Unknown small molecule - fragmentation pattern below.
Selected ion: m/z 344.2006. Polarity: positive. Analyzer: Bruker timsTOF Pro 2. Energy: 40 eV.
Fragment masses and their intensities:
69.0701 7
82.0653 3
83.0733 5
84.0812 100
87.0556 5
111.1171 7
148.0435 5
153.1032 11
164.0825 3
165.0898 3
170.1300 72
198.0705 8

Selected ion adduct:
[M+H]+
Elemental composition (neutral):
C16H29N3O3S
Which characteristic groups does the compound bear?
sulfonamide, urea, piperidine
Best-matching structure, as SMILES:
CC1CCCC(CS(=O)(=O)N2CCCC(N3CCNC3=O)C2)C1
What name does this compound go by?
1-{1-[(3-methylcyclohexyl)methanesulfonyl]piperidin-3-yl}imidazolidin-2-one
